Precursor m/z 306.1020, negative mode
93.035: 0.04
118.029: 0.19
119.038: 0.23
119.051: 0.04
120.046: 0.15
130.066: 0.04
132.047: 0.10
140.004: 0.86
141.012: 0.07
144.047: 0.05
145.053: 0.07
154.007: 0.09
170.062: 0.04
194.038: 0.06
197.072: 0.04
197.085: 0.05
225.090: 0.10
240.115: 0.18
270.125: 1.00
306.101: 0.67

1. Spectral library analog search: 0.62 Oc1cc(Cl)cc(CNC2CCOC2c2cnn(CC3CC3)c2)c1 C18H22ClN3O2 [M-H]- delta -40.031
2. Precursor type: [M-H]-
3. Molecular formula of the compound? C15H18ClN3O2
4. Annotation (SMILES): Cn1cc(C2OCCC2NCc2cc(O)cc(Cl)c2)cn1
5. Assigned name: rac-3-chloro-5-({[(2R,3S)-2-(1-methyl-1H-pyrazol-4-yl)oxolan-3-yl]amino}methyl)phenol
6. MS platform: Bruker timsTOF Pro 2
7. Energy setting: 40 eV
8. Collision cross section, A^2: 168.7
